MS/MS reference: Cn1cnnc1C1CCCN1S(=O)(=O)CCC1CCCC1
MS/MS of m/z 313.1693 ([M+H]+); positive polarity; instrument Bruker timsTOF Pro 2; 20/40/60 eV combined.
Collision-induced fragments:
(70.066,0.136) C4H8N+, (84.056,0.204) C3H6N3+, (97.102,0.059) C7H13+, (136.088,0.029) C7H10N3+, (230.122,0.721) C11H20NO2S+, (244.113,0.028), (313.170,1.000) C14H25N4O2S+
CCS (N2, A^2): 176.3
